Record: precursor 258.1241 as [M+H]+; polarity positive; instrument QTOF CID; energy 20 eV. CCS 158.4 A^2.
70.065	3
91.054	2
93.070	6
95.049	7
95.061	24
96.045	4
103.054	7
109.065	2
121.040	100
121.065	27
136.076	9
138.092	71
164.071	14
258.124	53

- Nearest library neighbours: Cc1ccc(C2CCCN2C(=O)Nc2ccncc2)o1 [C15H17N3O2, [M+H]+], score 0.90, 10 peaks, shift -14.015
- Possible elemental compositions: C7H15N9S (-1.1 ppm), C14H15N3O2 (+1.5 ppm), C8H21Cl2N5 (-2.2 ppm), C11H19ClF3N (+3.9 ppm), C9H15F4N3O (+6.6 ppm); 16 CHNOPSFCl formulas within 10 ppm
- Elemental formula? C14H15N3O2
- MS2 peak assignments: 164.071 C9H10NO2+; 138.092 C8H12NO+; 121.065 C8H9O+; 121.040 C6H5N2O+; 95.061 C5H7N2+
- rdbe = 9
- SMILES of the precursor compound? C(=O)(Nc1ccncc1)N1CCCC1c1ccco1
